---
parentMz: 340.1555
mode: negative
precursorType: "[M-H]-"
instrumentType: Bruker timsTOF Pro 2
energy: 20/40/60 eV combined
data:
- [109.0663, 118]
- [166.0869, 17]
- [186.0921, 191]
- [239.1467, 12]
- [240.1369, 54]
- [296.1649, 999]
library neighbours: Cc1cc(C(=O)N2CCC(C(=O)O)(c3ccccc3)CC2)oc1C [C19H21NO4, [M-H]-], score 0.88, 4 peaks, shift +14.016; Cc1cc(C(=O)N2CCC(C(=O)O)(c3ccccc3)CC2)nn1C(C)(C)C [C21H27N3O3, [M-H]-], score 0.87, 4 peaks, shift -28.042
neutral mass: 341.1627
candidate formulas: C20H23NO4 (+0.2 ppm), C18H25F2NOS (+0.8 ppm), C17H24FNO5 (-3.1 ppm), C14H25F2NO6 (-6.5 ppm); 42 CHNOPSFCl formulas within 10 ppm
formula: C20H23NO4
fragments: 296.1649 C19H22NO2-; 186.0921 C12H12NO-; 109.0663 C7H9O-
smiles: CCc1cc(C)c(C(=O)N2CCC(C(=O)O)(c3ccccc3)CC2)o1
